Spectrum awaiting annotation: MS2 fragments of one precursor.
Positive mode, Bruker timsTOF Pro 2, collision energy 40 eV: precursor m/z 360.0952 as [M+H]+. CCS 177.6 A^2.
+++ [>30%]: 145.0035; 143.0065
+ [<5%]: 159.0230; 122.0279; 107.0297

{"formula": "C15H19ClFN3O2S", "smiles": "CCN(C)S(=O)(=O)c1c(C)nn(Cc2cc(F)ccc2Cl)c1C"}
